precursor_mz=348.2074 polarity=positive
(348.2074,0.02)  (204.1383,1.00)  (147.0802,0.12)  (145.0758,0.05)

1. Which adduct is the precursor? [M+H]+
2. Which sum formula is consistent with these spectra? C22H25N3O
3. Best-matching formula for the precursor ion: C22H26N3O+
4. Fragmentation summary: 204.1383 C13H18NO+, 147.0802 C10H11O+, 145.0758 C9H9N2+
5. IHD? 12
6. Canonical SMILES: n1ccn(CCCNC(=O)CCCc2ccccc2)c1-c1ccccc1
7. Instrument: Orbitrap ID-X
8. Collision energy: NCE 30
